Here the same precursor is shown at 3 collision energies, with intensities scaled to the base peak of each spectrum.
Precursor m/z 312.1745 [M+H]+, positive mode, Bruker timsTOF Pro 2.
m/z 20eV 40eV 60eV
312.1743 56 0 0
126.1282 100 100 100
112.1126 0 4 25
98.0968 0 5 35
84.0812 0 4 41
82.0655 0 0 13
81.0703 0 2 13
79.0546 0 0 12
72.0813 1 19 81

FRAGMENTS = 126.1282 C8H16N+, 112.1126 C7H14N+, 98.0968 C6H12N+, 84.0812 C5H10N+, 82.0655 C5H8N+, 81.0703 C6H9+, 79.0546 C6H7+, 72.0813 C4H10N+
FORMULA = C15H25N3O2S
NAME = 2-{[(1-ethylpiperidin-2-yl)methyl]amino}-N-methylbenzene-1-sulfonamide
SMILES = CCN1CCCCC1CNc1ccccc1S(=O)(=O)NC
